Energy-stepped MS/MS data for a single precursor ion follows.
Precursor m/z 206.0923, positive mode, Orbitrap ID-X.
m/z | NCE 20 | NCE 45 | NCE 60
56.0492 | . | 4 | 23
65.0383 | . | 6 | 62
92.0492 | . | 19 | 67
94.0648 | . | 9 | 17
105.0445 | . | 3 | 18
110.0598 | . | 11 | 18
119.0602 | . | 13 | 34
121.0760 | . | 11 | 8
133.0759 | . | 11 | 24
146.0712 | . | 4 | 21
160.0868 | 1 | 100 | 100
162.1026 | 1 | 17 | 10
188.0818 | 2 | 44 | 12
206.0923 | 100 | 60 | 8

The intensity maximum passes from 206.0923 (C10H12N3O2+) at low energy to 160.0868 (C9H10N3+) at high energy.
Adduct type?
[M+H]+
Annotated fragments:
188.0818 C10H10N3O+, 162.1026 C9H12N3+, 160.0868 C9H10N3+, 146.0712 C8H8N3+
Formula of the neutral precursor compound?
C10H11N3O2
SMILES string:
Cc1nc2c(cc1C(=O)O)c(C)nn2C
